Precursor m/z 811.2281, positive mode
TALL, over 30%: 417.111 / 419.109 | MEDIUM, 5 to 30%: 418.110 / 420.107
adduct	[2M+Na]+
formula	C21H19ClN4O2
precursor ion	C42H38Cl2N8NaO4+
rdbe	14
instrument	Bruker timsTOF Pro 2
collision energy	20/40/60 eV combined
ccs	294.8
